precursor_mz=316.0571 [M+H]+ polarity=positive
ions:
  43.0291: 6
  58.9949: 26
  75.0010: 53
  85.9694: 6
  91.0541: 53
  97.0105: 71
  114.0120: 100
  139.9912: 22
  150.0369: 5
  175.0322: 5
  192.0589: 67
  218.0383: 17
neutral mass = 315.0500
candidate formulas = C15H13N3OS2 (-0.6 ppm), C9H12F3N3O4S (-0.8 ppm), C17H8F3NO2 (-2.8 ppm), C23H6FN (+4.4 ppm), C9H10ClN7O4 (+4.9 ppm); 37 CHNOPSFCl formulas within 5 ppm
formula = C15H13N3OS2
smiles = O=C(Cc1cccs1)Nc1nnc(Cc2ccccc2)s1
instrument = Orbitrap ID-X
collision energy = NCE 60%
